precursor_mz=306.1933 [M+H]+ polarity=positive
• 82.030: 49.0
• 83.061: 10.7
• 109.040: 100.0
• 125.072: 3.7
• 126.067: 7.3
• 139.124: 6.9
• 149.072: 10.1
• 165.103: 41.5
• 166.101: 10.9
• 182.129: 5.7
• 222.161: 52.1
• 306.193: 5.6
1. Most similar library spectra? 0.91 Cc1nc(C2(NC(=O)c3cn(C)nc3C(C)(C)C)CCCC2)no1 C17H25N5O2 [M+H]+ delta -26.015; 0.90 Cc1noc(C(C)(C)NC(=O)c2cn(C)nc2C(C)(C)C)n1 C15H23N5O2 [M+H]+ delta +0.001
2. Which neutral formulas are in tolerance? C12H24FN5O3 (-1.0 ppm), C15H23N5O2 (+2.8 ppm), C14H27NO6 (+7.2 ppm); 11 CHNOPSFCl formulas within 10 ppm
3. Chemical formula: C15H23N5O2
4. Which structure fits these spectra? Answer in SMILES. Cc1nc(C(C)(C)NC(=O)c2cn(C)nc2C(C)(C)C)no1
5. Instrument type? Bruker timsTOF Pro 2
6. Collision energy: 40 eV
7. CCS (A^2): 181.4
